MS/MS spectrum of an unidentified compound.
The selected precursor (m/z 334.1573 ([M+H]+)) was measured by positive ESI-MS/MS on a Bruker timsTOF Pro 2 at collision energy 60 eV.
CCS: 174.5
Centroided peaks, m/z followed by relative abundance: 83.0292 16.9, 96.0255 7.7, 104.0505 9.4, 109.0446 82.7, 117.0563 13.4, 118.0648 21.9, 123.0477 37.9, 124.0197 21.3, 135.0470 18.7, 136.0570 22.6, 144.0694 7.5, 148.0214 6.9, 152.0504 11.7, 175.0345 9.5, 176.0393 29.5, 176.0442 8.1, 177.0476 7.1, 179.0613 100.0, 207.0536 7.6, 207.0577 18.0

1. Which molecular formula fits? C17H20FN3O3
2. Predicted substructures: amide, urea, benzene ring, piperidine, aryl fluoride
3. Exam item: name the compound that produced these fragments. 1-{3-[(3aS,7aR)-octahydrofuro[3,2-c]pyridine-5-carbonyl]-4-fluorophenyl}imidazolidin-2-one
4. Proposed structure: O=C(c1cc(N2CCNC2=O)ccc1F)N1CCC2OCCC2C1
